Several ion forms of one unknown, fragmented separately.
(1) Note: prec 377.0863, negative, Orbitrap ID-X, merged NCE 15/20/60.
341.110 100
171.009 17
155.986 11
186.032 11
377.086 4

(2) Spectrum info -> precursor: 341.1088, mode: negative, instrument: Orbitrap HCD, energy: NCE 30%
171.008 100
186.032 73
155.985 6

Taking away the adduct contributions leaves 342.1169 from 377.0863 as [M+Cl]-, 342.1161 from 341.1088 as [M-H]-.
formula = C16H23ClN2O2S
fragments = from the [M-H]- precursor, 186.032 C8H9ClNO2-; 171.008 C7H6ClNO2-
smiles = COc1cc(NC(=S)NC2CCCCCC2)c(OC)cc1Cl
